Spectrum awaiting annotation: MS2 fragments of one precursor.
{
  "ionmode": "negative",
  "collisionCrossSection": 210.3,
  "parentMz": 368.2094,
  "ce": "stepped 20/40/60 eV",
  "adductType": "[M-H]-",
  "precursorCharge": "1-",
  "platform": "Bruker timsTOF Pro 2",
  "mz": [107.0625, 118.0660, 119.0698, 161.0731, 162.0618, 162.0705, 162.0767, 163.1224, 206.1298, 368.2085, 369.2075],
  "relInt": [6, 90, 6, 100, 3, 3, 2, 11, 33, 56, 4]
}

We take [M-H]-, so the intact neutral weighs 368.2094 + 1.0073 = 369.2167 Da.
formula_candidates=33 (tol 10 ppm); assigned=C20H27N5O2; error=+0.5 ppm; rdbe=10
Top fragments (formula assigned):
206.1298 C11H16N3O-, loss of C9H10N2O
163.1224 C10H15N2-, loss of C10H11N3O2
161.0731 C9H9N2O-, loss of C11H17N3O
118.0660 C8H8N-, loss of C12H18N4O2
107.0625 C6H7N2-, loss of C14H19N3O2
Cleaved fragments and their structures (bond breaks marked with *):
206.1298 *NC(=O)c1cc(C2CC2)nn1C(C)(C)C
163.1224 *c1cc(C2CC2)nn1C(C)(C)C
161.0731 *C(C)c1ccc(NC(N)=O)cc1
107.0625 *c1cc(C2CC2)nn1*
Answer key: 1-tert-butyl-N-{1-[4-(carbamoylamino)phenyl]ethyl}-3-cyclopropyl-1H-pyrazole-5-carboxamide (C20H27N5O2); SMILES CC(NC(=O)c1cc(C2CC2)nn1C(C)(C)C)c1ccc(NC(N)=O)cc1
